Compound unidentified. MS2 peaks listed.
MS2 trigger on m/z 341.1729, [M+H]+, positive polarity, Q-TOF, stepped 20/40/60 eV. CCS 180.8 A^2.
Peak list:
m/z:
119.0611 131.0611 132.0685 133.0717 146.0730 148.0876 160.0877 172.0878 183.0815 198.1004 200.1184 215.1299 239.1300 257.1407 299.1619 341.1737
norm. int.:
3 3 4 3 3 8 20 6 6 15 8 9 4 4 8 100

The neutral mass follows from [M+H]+ as 341.1729 - 1.0073 = 340.1656 Da.
Note: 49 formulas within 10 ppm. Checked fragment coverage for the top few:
C14H21FN6O3 -0.9 ppm, 87%
C15H25N4O3P -2.4 ppm, 87%
C17H20N6O2 +2.5 ppm, 100%
C12H21ClN10 +5.0 ppm, 93%
C16H24N2O6 +6.4 ppm, 91%
Discriminating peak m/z 239.1300: C17H20N6O2 explains as C14H15N4+; C12H21ClN10 has no candidate.
The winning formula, C17H20N6O2, shows a +2.5 ppm deviation and RDBE 11.
Consistent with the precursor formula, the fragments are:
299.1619 C15H19N6O+, loss of ketene (C2H2O)
257.1407 C14H17N4O+, loss of C3H4N2O
239.1300 C14H15N4+, loss of C3H6N2O2
215.1299 C12H15N4+, loss of C5H6N2O2
200.1184 C12H14N3+, loss of C5H7N3O2
172.0878 C10H10N3+, loss of C7H11N3O2
160.0877 C9H10N3+, loss of C8H11N3O2
148.0876 C8H10N3+, loss of C9H11N3O2
132.0685 C8H8N2+, loss of C9H13N4O2
Each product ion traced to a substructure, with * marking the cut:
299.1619 *NC1(c2nc(C)no2)CCN(c2nc3ccccc3n2C)C1
257.1407 *C1(NC(C)=O)CCN(c2nc3ccccc3n2C)C1
215.1299 *NC1(*)CCN(c2nc3ccccc3n2C)C1
200.1184 *C1(*)CCN(c2nc3ccccc3n2C)C1
Note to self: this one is CC(=O)NC1(c2nc(C)no2)CCN(c2nc3ccccc3n2C)C1, C17H20N6O2.
